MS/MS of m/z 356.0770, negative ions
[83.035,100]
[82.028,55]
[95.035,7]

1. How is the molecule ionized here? [M+HCOO]-
2. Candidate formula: C12H14ClN5O3
3. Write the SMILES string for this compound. COc1cc(CNc2ncn[nH]2)cc(Cl)c1OCC(N)=O
4. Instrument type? Orbitrap ID-X
5. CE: 60% (normalized)
